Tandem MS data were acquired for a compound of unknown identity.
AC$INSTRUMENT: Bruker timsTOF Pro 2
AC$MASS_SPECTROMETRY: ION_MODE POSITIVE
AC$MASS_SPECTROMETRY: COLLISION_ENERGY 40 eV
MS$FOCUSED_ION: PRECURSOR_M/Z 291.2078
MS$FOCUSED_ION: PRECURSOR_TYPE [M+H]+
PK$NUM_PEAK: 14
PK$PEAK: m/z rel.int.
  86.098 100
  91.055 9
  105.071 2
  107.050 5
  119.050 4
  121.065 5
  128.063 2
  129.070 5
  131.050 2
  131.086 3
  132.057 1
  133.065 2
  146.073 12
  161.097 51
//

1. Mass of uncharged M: 290.1994
2. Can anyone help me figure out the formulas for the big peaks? 161.097 C11H13O+; 146.073 C10H10O+; 129.070 C10H9+; 121.065 C8H9O+; 119.050 C8H7O+; 107.050 C7H7O+; 91.055 C7H7+; 86.098 C5H12N+
3. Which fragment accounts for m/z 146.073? C10H10O+
4. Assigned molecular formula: C17H26N2O2
5. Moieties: amide; methoxy; tertiary amine; benzene ring
6. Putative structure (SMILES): COc1cccc(C2CC(NC(=O)CN(C)C(C)C)C2)c1
